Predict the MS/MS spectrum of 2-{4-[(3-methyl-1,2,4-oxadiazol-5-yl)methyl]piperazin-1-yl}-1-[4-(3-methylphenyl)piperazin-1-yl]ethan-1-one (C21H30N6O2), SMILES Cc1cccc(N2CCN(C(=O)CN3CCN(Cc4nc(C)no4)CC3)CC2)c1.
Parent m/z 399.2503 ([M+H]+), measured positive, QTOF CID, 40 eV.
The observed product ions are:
97.0760/11.9
98.0839/45.9
111.0919/100.0
113.1076/46.0
139.0872/9.5
154.0977/11.4
195.1247/74.3
315.2183/11.5
Collision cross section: 211.7
